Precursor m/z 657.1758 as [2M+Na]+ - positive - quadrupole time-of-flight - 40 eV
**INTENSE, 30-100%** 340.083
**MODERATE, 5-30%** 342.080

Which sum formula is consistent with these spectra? C16H16ClN3O2. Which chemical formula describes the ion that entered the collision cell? C32H32Cl2N6NaO4+.
